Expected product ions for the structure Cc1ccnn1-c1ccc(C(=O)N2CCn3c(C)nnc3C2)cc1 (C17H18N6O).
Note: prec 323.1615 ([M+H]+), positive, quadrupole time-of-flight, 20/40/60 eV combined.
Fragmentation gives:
tall, over 30% at m/z 185.0716 323.1624.
medium, 5 to 30% at m/z 116.0499 157.0763 130.0656 128.0589 156.0686 89.0389 155.0610.
short, up to 5% at m/z 142.0527 103.0546 90.0342.
